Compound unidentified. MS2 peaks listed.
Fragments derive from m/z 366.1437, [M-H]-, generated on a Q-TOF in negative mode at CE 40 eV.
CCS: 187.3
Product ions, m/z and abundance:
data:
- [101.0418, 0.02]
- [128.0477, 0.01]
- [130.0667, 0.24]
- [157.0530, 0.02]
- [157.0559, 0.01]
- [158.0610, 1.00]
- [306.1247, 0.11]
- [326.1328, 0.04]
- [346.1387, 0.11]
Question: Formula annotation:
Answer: C18H20F3N3O2
Question: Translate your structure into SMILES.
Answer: O=c1c2ccccc2c(C(=O)NC2CCCN(CC(F)(F)F)C2)cn1C
